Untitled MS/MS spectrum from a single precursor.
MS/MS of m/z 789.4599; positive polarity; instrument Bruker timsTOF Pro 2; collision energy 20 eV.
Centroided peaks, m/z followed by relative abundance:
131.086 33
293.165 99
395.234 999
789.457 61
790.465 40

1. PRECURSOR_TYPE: [2M+H]+
2. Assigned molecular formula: C24H30N2O3
3. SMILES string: O=C(NCc1ccc(COC2CCOCC2)cc1)NCc1ccc(C2CC2)cc1
